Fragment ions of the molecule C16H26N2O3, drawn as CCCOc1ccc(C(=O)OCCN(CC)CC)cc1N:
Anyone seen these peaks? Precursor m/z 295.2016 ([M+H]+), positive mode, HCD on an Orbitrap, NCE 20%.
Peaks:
strong (>30%): 100.1121 178.0865 295.2020
medium (5-30%): 222.1129
